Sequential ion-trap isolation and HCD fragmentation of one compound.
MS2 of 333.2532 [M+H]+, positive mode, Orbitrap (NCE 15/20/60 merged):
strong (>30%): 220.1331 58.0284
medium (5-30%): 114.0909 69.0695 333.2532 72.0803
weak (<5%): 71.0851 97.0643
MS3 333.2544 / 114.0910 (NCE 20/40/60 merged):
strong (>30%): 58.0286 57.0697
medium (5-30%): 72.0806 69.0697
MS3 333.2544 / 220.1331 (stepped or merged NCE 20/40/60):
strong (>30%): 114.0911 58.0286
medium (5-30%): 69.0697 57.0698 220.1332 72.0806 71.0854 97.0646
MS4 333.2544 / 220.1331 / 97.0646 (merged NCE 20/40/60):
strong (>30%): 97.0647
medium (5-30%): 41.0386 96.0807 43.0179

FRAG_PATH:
C20H33N2O2+, minus C14H21NO gives C6H12NO+
C20H33N2O2+, minus C7H15N gives C13H18NO2+, minus C7H9NO gives C6H9O+
Formula	C20H32N2O2
Smiles	CC(C)(C)NC(=O)COc1ccc(CNC2CCCCCC2)cc1
